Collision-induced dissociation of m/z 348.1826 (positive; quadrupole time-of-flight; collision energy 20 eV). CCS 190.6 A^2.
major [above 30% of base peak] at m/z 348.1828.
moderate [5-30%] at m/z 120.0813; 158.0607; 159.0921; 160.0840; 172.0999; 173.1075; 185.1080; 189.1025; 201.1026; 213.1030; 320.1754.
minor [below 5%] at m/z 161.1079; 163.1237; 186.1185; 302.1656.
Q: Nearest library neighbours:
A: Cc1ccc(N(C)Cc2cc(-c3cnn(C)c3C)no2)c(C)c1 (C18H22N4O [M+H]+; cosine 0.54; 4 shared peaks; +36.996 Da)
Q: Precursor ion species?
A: [M+H]+
Q: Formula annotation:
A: C20H21N5O
Q: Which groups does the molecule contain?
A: amide, aniline nitrogen, benzene ring, pyrrolidine
Q: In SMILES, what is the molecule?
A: Cc1cccc(-n2cc(C(=O)Nc3ccccc3N3CCCC3)nn2)c1
